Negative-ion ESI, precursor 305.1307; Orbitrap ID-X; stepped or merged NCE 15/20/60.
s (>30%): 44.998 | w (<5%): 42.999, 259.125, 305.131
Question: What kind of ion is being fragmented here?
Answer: [M+HCOO]-
Question: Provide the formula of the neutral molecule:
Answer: C13H17BN2O3
Question: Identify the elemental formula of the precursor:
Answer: C14H18BN2O5-
Question: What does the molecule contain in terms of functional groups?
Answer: benzene ring; pyrazole
Question: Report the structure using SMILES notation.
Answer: Cc1ccc2c(cnn2C2CCCCO2)c1B(O)O
